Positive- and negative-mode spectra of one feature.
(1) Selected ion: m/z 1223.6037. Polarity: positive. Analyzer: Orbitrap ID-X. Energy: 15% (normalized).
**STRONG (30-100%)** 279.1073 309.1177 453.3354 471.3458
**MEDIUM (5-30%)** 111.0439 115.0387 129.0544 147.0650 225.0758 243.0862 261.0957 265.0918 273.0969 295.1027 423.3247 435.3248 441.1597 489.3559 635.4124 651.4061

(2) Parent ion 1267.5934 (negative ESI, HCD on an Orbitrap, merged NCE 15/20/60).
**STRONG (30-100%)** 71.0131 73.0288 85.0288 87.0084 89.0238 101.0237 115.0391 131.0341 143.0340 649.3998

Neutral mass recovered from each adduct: 1222.5964 from 1223.6037 as [M+H]+, 1222.5952 from 1267.5934 as [M+HCOO]-.
1. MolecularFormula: C58H94O27
2. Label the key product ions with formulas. from the [M+H]+ precursor, 309.1177 C12H21O9+, 279.1073 C11H19O8+, 273.0969 C12H17O7+, 243.0862 C11H15O6+, 129.0544 C6H9O3+
3. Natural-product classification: Terpenoids; Triterpenoids
4. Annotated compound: Polygalasaponin V
5. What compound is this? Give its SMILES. CC1OC(OC2C(OC(=O)C34CCC(C)(C)CC3C3=CCC5C6(C)CC(O)C(OC7OC(CO)C(O)C(O)C7O)C(C)(CO)C6CCC5(C)C3(C)CC4)OC(CO)C(O)C2O)C(O)C(OC2OCC(O)(CO)C2O)C1OC1OCC(O)C(O)C1O
6. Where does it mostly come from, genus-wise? Polygala
